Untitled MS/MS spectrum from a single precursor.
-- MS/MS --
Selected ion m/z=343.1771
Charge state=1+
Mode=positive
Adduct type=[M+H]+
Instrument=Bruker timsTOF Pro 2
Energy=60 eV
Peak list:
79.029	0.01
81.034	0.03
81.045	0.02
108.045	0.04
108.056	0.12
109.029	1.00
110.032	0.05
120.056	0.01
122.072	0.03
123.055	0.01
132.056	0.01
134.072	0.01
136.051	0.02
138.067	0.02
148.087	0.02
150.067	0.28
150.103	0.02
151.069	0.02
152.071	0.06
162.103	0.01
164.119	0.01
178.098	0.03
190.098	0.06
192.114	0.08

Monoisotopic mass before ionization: 342.1692. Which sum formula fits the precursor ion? C18H23N4O3+. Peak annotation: 192.114 C10H14N3O+; 190.098 C10H12N3O+; 150.067 C7H8N3O+; 109.029 C6H5O2+; 108.056 C5H6N3+. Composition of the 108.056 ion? C5H6N3+. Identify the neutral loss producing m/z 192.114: C8H9NO2. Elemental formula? C18H22N4O3. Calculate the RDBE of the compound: 10. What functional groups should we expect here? amide, aniline nitrogen, morpholine, pyrrolidine, furan, pyrimidine. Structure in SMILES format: Cc1ccoc1C(=O)N1CCOC(c2ccnc(N3CCCC3)n2)C1. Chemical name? 4-(3-methylfuran-2-carbonyl)-2-[2-(pyrrolidin-1-yl)pyrimidin-4-yl]morpholine.
